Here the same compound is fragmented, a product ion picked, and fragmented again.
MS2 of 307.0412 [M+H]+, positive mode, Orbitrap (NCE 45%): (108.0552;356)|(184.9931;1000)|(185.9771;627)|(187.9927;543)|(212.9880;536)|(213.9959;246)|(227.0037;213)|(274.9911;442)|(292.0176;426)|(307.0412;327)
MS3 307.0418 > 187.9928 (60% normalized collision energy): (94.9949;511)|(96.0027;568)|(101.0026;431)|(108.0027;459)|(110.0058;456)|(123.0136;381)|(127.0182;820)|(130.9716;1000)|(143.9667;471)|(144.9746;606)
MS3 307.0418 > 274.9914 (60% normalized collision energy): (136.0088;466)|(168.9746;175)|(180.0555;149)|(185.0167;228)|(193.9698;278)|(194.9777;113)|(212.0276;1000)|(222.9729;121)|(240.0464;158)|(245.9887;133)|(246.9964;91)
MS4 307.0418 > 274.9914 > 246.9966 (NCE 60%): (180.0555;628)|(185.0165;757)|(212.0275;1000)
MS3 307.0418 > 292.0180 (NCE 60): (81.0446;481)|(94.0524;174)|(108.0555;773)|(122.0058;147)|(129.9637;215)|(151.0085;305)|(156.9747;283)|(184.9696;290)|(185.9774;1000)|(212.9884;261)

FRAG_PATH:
C13H12ClN4OS+ -(CH6N)-> C12H6ClN3OS+ -(CO)-> C11H6ClN3S+
C13H12ClN4OS+ -(CH3)-> C12H9ClN4OS+
Q: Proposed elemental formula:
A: C13H11ClN4OS
Q: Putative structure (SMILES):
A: n1c(NCc2ncccn2)sc2c(Cl)ccc(OC)c12
